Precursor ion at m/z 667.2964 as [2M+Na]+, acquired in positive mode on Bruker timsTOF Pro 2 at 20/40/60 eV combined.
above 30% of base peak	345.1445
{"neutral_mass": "322.1542", "formula": "C17H18N6O"}
